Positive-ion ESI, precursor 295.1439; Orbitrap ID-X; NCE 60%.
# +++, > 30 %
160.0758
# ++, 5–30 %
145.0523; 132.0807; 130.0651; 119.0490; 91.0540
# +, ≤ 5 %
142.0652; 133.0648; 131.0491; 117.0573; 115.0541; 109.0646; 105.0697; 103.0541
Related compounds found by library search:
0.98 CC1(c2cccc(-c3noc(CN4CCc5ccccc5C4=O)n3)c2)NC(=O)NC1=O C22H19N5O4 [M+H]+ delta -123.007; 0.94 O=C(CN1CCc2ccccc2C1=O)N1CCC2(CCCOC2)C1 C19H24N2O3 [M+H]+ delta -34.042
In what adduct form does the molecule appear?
[M+H]+
What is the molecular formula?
C18H18N2O2
Structurally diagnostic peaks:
91.0540 = benzyl/tropylium
Annotated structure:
O=C(CN1CCc2ccccc2C1=O)NCc1ccccc1
